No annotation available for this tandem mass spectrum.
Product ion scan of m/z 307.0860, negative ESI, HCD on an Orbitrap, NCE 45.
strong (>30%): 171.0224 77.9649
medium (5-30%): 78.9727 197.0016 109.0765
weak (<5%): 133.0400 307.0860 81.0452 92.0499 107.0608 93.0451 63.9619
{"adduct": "[M-H]-", "formula": "C13H16N4O3S", "name": "1-ethyl-5-methyl-N-(4-sulfamoylphenyl)-1H-pyrazole-4-carboxamide", "smiles": "CCn1ncc(C(=O)Nc2ccc(S(N)(=O)=O)cc2)c1C"}
